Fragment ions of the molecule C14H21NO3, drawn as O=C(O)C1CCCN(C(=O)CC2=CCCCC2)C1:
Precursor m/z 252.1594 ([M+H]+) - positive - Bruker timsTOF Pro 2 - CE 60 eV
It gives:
(84.082 100)
(79.055 31)
(95.086 31)
(77.039 17)
(81.071 13)
(93.070 9)
(112.077 7)
(82.066 7)
(67.055 6)
(91.055 5)
(82.029 4)
(97.090 2)
(110.062 2)
